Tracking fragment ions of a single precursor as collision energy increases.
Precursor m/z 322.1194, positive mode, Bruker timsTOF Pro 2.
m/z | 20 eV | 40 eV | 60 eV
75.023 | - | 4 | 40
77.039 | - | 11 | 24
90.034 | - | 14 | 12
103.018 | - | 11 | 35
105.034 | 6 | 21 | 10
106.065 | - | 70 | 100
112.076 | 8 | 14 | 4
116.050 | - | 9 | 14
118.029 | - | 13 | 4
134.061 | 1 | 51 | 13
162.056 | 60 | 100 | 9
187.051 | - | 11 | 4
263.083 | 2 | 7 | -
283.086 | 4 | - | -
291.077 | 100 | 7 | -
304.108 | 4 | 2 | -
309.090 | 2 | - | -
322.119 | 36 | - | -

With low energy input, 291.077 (C17H11N2O3+) is the prominent product ion; with high energy input, 106.065 (C7H8N+) is.
Adduct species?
[M+H]+
Which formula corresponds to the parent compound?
C18H15N3O3
Write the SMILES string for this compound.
CNC(=O)c1cccc(C(=O)Nc2cc(-c3ccccc3)on2)c1
